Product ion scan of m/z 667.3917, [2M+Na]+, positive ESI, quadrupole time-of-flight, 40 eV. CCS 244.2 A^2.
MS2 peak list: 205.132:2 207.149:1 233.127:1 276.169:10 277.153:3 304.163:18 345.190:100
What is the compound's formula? C16H26N4O3
Connectivity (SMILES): Cc1noc(C)c1NC(=O)N1CCCC(CNC(=O)C(C)C)C1
